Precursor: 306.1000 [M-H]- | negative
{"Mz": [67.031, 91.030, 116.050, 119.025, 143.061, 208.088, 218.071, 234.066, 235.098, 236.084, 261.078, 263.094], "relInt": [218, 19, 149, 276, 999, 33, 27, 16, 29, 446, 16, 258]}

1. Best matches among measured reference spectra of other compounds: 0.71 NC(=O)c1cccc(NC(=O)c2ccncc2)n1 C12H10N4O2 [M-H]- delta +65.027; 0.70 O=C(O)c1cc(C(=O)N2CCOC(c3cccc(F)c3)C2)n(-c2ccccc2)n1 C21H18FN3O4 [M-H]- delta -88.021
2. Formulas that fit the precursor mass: C10H18ClF4N3O (-0.6 ppm), C16H13N5O2 (+1.1 ppm), C8H17F4N5OS (-5.6 ppm); 40 CHNOPSFCl formulas within 10 ppm
3. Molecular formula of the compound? C16H13N5O2
4. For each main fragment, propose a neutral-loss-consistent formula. 263.094 C15H11N4O-; 143.061 C9H7N2-; 119.025 C6H3N2O-; 67.031 C3H3N2-
5. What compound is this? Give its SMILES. n1cccn1-c1cccc(C(=O)Nc2cccc(C(N)=O)n2)c1
6. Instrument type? Bruker timsTOF Pro 2
7. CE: 40 eV
8. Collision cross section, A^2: 176.0
